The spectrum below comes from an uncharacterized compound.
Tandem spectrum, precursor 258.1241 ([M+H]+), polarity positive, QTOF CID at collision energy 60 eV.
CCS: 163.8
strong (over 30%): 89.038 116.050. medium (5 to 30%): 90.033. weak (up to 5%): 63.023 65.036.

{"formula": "C14H15N3O2", "smiles": "CC(C)(C)c1noc(=O)n1Cc1ccc(C#N)cc1"}
